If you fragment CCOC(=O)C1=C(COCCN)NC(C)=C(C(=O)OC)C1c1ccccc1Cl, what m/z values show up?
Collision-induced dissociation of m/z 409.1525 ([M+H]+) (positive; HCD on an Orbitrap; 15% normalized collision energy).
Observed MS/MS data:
m/e RelativeIntensity label
238.0628 100 C12H13ClNO2+
294.0890 49 C15H17ClNO3+
377.1261 4 C19H22ClN2O4+
206.0367 3 C11H9ClNO+
